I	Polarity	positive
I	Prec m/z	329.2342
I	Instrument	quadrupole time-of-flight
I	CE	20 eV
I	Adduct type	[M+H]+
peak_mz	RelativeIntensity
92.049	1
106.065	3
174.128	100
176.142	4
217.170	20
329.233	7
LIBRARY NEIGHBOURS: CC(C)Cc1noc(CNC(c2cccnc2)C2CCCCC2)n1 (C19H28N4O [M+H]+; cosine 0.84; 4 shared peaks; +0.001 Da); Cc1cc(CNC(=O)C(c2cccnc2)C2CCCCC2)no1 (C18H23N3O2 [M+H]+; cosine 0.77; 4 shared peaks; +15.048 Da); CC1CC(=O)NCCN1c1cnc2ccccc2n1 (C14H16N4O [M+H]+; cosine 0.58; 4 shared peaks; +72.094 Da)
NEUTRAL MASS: 328.2263
FORMULA: C19H28N4O
GROUPS: secondary amine, pyridine
SMILES: CCCc1noc(C(C)NC(c2cccnc2)C2CCCCC2)n1
